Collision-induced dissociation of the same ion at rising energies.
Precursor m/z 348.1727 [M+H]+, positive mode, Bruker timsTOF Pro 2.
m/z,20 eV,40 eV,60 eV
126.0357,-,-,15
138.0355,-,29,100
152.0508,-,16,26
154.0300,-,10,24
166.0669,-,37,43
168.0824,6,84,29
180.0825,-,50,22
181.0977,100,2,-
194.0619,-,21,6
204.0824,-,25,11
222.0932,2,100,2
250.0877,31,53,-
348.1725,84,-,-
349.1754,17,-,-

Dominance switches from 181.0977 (C9H13N2O2+) to 138.0355 (C7H5FNO+) across the collision energy range.
Fragments: 222.0932 C12H13FNO2+; 204.0824 C12H11FNO+; 194.0619 C10H9FNO2+; 181.0977 C9H13N2O2+; 180.0825 C10H11FNO+; 168.0824 C9H11FNO+; 166.0669 C9H9FNO+; 154.0300 C7H5FNO2+
Formula: C18H22FN3O3
Smiles: CC1CN(C(=O)CCc2nc(C(C)(C)C)no2)c2cccc(F)c2O1
